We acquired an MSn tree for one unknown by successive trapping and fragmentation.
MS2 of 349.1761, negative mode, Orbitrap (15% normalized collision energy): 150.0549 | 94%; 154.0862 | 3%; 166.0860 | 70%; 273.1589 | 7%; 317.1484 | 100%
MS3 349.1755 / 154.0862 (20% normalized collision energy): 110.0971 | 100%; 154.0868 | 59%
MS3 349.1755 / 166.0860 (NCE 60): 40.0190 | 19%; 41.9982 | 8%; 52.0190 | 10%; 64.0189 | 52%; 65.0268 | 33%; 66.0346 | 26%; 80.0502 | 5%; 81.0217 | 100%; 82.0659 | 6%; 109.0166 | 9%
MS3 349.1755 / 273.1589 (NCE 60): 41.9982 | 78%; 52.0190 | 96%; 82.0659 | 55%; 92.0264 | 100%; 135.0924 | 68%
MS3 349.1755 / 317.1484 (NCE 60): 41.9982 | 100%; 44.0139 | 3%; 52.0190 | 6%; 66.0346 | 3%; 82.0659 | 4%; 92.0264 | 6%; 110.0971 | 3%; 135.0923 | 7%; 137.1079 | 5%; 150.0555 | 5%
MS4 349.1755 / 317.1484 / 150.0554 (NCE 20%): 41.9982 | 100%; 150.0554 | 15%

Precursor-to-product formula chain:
C18H25N2O5-, minus C10H13NO3 gives C8H12NO2-
C18H25N2O5-, minus C2H4O3 gives C16H21N2O2-
C18H25N2O5-, minus CH4O gives C17H21N2O4-, minus C9H13NO2 gives C8H8NO2-
{"adduct": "[M-H]-", "formula": "C18H26N2O5", "smiles": "c1(OC)cccc(C(=O)NCCC(=O)NC(CC(C)C)C(=O)OC)c1"}
